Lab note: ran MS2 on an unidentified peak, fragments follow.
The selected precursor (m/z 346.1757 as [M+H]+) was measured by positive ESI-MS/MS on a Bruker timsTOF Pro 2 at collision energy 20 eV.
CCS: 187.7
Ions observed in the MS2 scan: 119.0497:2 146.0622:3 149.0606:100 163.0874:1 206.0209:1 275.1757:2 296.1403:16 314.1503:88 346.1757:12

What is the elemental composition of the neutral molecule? C18H23N3O4
Give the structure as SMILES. COCc1ccccc1C(=O)NCC1CC(c2nc(C)no2)CC1O
